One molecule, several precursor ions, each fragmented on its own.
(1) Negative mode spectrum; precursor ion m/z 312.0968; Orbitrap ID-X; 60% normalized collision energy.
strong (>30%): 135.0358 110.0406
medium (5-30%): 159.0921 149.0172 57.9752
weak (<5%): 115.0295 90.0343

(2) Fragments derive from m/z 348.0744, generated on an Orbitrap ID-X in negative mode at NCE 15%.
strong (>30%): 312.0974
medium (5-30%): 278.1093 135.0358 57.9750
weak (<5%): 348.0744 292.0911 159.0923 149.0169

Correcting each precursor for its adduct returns 313.1041 from 312.0968 as [M-H]-, 313.1050 from 348.0744 as [M+Cl]-.
FORMULA	C17H16FN3S
FRAGMENTS	from the [M-H]- precursor, 159.0921 C10H11N2-; 149.0172 C7H5N2S-; 110.0406 C6H5FN-; 57.9752 CNS-
SMILES	Fc1ccccc1NC(=S)NCCc1c[nH]c2ccccc12
NAME	1-(2-fluorophenyl)-3-[2-(1H-indol-3-yl)ethyl]thiourea
